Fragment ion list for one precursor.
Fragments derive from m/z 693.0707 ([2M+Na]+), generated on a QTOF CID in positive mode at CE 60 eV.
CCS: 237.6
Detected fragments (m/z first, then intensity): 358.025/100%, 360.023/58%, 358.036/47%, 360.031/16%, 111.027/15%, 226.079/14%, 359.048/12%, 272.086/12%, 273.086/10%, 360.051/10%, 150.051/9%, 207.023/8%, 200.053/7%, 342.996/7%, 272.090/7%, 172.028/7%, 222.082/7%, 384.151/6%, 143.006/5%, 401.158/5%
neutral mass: 335.0394
precursor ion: C26H30Cl2F2N2NaO8S2+
fragments: 150.051 C6H9NNaO2+
formula: C13H15ClFNO4S
rdbe: 6
groups: carboxylic acid; sulfonamide; benzene ring; piperidine; aryl fluoride; aryl chloride
smiles: O=C(O)C1CCCN(S(=O)(=O)Cc2c(F)cccc2Cl)C1
